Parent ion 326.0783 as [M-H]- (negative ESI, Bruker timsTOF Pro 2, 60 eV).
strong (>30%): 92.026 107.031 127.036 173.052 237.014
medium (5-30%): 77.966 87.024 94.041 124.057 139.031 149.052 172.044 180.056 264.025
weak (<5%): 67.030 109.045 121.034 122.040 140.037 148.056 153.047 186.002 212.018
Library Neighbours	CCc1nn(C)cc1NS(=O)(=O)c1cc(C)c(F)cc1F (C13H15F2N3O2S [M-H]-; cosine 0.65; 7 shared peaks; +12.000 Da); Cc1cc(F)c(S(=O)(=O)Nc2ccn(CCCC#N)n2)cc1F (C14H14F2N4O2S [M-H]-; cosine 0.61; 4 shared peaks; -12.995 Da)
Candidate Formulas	C14H15F2N3O2S (+0.8 ppm), C9H18N3O8P (+7.4 ppm), C11H19F2N3O2S2 (-9.5 ppm); 69 CHNOPSFCl formulas within 10 ppm
Formula	C14H15F2N3O2S
Fragments	264.025 C11H7FN3O2S-, 127.036 C7H5F2-, 94.041 C4H4N3-, 92.026 C4H2N3-, 87.024 C7H3-, 77.966 NO2S-
Smiles	C1(C)CC(NS(=O)(=O)c2cc(C)c(F)cc2F)c2nccn21
